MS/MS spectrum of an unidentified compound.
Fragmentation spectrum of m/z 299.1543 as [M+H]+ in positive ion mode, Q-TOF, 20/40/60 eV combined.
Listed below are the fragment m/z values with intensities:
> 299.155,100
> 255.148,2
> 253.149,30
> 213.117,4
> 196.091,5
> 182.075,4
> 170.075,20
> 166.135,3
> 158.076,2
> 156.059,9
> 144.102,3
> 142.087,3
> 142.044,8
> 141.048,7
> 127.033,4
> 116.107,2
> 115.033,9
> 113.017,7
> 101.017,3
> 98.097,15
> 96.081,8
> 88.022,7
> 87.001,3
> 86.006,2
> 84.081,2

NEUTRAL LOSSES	CH2O2 (formic acid (or H2O + CO)) to 253.149
FORMULA	C13H22N4O2S
NAME	2-[4-(3-ethyl-1,2,4-thiadiazol-5-yl)-1,4-diazepan-1-yl]butanoic acid
SMILES	CCc1nsc(N2CCCN(C(CC)C(=O)O)CC2)n1
